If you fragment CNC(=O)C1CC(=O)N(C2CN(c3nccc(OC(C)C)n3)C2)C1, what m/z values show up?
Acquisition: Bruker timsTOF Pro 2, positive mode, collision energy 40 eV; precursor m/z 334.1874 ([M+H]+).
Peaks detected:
95.025 / 41 C4H3N2O+
108.045 / 60 C6H6NO+
122.072 / 41 C6H8N3+
124.051 / 180 C5H6N3O+
126.056 / 64 C6H8NO2+
150.067 / 999 C7H8N3O+
179.093 / 117 C8H11N4O+
292.141 / 137 C13H18N5O3+
